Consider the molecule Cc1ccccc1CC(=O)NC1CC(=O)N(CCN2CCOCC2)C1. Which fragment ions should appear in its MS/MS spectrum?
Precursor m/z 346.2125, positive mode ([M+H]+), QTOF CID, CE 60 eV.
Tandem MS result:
tall: 110.061 82.066
medium: 114.092
short: 105.070
